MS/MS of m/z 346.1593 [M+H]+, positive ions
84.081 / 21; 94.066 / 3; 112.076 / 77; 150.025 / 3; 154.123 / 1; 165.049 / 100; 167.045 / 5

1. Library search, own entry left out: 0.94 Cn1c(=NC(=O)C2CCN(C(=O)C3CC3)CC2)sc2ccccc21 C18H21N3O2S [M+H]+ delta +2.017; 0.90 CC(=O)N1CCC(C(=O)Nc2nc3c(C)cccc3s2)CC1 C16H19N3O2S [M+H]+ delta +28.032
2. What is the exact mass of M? 345.1511
3. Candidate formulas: C18H20F5N (+1.3 ppm), C18H23N3O2S (+2.7 ppm), C20H24ClNO2 (+7.1 ppm); 59 CHNOPSFCl formulas within 10 ppm
4. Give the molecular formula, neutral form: C18H23N3O2S
5. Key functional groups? amide, benzene ring, piperidine, thiazole
6. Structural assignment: CCCC(=O)N1CCC(C(=O)N=c2sc3ccccc3n2C)CC1
7. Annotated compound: 1-butanoyl-N-(3-methyl-2,3-dihydro-1,3-benzothiazol-2-ylidene)piperidine-4-carboxamide
8. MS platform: Bruker timsTOF Pro 2
9. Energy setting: 40 eV
10. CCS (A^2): 173.9
